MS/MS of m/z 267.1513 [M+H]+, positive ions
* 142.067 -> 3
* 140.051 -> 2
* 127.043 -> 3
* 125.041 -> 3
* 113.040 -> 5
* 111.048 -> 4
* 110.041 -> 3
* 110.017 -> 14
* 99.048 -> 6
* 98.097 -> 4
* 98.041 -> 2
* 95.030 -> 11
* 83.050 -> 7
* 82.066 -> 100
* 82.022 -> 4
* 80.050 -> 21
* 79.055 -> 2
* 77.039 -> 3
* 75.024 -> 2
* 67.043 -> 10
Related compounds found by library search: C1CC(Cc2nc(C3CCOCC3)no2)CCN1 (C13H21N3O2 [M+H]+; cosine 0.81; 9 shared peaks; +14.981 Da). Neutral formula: C14H19FN2O2. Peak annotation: 110.017 C6H3FO+; 95.030 C6H4F+; 83.050 C5H7O+; 82.066 C5H8N+; 67.043 C4H5N+. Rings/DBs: 6. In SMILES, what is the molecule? COc1cc(F)cc(NC(=O)CC2CCNCC2)c1. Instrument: Bruker timsTOF Pro 2. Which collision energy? 60 eV. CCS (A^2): 168.0.
